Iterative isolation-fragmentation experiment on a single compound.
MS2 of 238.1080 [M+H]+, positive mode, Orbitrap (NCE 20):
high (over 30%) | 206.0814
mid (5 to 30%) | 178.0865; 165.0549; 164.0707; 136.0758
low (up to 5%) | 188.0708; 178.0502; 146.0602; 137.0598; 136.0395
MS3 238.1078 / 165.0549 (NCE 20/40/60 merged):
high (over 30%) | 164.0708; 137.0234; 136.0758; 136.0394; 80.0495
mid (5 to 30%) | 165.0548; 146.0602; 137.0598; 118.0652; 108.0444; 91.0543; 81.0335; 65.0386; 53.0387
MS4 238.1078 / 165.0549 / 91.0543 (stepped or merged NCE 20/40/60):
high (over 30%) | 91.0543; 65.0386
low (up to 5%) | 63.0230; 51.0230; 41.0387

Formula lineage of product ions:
C12H16NO4+, minus C3H7NO gives C9H9O3+, minus C2H2O3 gives C7H7+
Q: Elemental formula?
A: C12H15NO4
Q: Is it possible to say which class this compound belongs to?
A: Benzoic acids and derivatives
Q: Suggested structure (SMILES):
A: CCOc1cc(NC(C)=O)ccc1C(=O)OC
Q: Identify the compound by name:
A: Ethopabate
